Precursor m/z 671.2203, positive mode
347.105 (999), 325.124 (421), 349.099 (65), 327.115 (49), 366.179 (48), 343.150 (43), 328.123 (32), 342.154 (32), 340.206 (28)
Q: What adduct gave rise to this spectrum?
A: [2M+Na]+
Q: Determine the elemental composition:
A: C15H20N2O4S
Q: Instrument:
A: Bruker timsTOF Pro 2
Q: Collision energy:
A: 20 eV
Q: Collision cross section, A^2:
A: 237.5
